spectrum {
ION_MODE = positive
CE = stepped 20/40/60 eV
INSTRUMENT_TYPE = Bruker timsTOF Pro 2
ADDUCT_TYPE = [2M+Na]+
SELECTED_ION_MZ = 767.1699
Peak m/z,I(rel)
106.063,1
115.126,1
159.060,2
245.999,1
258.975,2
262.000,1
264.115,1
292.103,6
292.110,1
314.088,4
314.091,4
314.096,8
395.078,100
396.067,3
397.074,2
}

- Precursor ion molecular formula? C34H32N8NaO8S2+
- Label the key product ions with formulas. 395.078 C17H16N4NaO4S+
- Label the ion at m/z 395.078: C17H16N4NaO4S+
- State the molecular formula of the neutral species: C17H16N4O4S
- Report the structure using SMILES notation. c1cccc2c1c(=O)cnn2CC(=O)Nc1ccc(CS(N)(=O)=O)cc1
